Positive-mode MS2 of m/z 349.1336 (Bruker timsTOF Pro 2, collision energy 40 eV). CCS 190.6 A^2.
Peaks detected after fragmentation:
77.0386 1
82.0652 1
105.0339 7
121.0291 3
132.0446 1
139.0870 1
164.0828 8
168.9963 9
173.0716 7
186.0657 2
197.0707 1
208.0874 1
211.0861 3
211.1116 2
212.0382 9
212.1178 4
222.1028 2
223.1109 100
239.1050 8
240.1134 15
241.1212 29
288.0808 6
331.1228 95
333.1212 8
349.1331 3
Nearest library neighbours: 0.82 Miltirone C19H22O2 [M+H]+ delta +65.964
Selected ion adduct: [M+H]+
Monoisotopic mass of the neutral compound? 348.1256
Formula: C16H20N4O3S
Molecular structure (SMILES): CN(C)S(=O)(=O)c1cccc(C(=O)Nc2cc(C3CC3)n(C)n2)c1
